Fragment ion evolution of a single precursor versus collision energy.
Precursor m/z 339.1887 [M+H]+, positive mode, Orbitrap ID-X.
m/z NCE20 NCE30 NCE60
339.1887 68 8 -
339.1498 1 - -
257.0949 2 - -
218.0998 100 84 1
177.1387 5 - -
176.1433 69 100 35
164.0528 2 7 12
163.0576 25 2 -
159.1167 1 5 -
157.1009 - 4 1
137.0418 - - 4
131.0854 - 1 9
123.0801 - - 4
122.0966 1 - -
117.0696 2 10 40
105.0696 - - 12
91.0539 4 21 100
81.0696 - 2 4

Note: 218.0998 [C13H16NS+] is the top peak at low CE, replaced by 91.0539 [C7H7+] once the energy is high.
FRAGMENTS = 218.0998 C13H16NS+, 176.1433 C12H18N+, 164.0528 C9H10NS+, 117.0696 C9H9+, 105.0696 C8H9+, 91.0539 C7H7+
FORMULA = C21H26N2S
SMILES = Cc1cc(C)cc(NC(=S)N2CCC(Cc3ccccc3)CC2)c1
NAME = 4-benzyl-N-(3,5-dimethylphenyl)piperidine-1-carbothioamide
